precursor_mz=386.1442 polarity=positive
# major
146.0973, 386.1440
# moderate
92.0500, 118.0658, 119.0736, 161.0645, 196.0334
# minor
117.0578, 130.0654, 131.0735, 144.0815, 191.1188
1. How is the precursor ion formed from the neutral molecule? [M+H]+
2. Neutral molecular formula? C21H21ClFN3O
3. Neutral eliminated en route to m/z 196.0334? C11H14N2O
4. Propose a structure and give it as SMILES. O=C(NCCc1c[nH]c2cc(F)c(Cl)cc12)C1(c2cccnc2)CCCC1
5. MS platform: Bruker timsTOF Pro 2
6. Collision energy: stepped 20/40/60 eV
7. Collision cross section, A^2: 181.4
